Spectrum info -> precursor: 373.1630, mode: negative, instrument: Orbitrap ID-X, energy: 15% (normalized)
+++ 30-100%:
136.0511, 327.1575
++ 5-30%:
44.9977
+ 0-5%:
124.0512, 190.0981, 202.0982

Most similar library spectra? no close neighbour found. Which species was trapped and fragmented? [M+HCOO]-. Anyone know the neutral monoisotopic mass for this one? 328.1648. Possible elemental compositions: C16H20N6O2 (+0.1 ppm), C13H29O7P (-0.9 ppm), C11H21ClN10 (+2.7 ppm), C11H23F3N6S (-2.8 ppm); 22 CHNOPSFCl formulas within 5 ppm. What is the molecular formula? C16H20N6O2. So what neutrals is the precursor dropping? CH2O2 (formic acid from the adduct) to 327.1575. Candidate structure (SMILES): CNC(=O)c1ccn(C2CCCN(c3ccncc3C(N)=O)C2)n1.
